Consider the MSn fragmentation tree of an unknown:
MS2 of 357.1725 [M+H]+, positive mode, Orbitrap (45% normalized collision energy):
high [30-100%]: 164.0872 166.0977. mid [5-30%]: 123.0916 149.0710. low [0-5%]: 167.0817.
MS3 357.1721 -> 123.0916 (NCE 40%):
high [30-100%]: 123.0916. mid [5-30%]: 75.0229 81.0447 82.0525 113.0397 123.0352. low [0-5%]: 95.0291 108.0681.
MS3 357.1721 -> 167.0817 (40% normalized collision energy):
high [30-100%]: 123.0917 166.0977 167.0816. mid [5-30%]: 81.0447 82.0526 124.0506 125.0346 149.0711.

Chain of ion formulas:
C19H22FN4O2+ -(C12H11FN2O2)-> C7H11N2+
{"formula": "C19H21FN4O2", "smiles": "O=C(NC1CCCN(c2ccccc2F)C1=O)c1cnc2n1CCCC2"}
